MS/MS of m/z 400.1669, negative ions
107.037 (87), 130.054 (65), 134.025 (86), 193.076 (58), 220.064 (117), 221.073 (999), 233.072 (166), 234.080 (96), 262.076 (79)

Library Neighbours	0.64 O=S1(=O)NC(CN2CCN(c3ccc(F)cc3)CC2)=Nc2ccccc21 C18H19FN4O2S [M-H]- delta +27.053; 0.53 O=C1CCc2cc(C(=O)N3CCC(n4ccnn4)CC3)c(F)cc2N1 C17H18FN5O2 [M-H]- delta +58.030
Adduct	[M-H]-
Formula	C24H23N3O3
Smiles	COc1ccc(Cc2nc3ccccc3n2CC(=O)Nc2ccccc2OC)cc1
Instrument	Bruker timsTOF Pro 2
Collision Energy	60 eV
Ccs	197.8
